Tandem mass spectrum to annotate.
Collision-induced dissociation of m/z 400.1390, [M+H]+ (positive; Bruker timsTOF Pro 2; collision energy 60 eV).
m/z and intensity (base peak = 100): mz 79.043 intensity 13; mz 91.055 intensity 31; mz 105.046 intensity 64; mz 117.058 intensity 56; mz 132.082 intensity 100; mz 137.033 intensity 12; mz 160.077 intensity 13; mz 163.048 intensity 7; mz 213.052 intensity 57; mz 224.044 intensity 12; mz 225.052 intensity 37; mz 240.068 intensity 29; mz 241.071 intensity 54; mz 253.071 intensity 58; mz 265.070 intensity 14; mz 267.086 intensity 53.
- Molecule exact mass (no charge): 399.1307
- Precursor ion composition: C20H17F3N5O+
- Dominant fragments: 267.086 C12H10F3N4+; 253.071 C11H8F3N4+; 241.071 C10H8F3N4+
- Fragment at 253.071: C11H8F3N4+
- Neutral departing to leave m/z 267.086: C8H7NO
- Proposed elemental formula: C20H16F3N5O
- In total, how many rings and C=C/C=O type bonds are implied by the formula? 14
- Identify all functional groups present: lactam; aniline nitrogen; benzene ring; pyridine; pyrimidine; trifluoromethyl
- Give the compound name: 1-(2-{[2-(pyridin-4-yl)-6-(trifluoromethyl)pyrimidin-4-yl]amino}ethyl)-2,3-dihydro-1H-indol-2-one
- Give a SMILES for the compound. O=C1Cc2ccccc2N1CCNc1cc(C(F)(F)F)nc(-c2ccncc2)n1
